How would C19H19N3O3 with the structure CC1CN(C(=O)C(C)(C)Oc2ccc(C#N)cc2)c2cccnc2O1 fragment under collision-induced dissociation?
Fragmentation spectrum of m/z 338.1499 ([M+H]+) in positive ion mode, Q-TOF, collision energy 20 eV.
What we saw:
msms <- data.frame(moz = c(150.0798, 151.0871, 160.0765, 219.1140, 220.1215, 338.1511),
  i = c(58, 27, 7, 4, 31, 100))
